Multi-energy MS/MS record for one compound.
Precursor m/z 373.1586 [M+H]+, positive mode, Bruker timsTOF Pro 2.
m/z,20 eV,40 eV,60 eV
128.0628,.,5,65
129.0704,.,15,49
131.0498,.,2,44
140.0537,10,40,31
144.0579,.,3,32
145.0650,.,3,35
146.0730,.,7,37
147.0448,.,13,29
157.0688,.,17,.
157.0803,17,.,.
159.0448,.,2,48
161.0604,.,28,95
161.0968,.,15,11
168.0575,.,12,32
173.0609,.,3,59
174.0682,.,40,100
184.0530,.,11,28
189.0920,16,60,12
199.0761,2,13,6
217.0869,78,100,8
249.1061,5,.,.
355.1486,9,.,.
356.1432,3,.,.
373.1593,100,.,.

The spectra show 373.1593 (C20H25N2O3S+) as the strongest signal at low energy, with 174.0682 (C11H10O2+) taking its place at high energy.
FORMULA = C20H24N2O3S
SMILES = COc1ccc2c(c1)C1(CCO2)CC1C(=O)NCc1nc(C(C)C)cs1
